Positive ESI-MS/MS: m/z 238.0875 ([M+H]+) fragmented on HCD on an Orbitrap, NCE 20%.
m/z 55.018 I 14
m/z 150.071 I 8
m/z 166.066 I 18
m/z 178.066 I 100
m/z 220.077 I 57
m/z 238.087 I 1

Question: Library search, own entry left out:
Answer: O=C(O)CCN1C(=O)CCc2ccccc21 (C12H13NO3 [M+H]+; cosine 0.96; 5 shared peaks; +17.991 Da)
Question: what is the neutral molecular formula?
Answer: C12H12FNO3
Question: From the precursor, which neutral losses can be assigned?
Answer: H2O (water) to 220.077; C2H4O2 (acetic acid) to 178.066
Question: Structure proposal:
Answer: O=C(O)CCN1C(=O)CCc2cc(F)ccc21
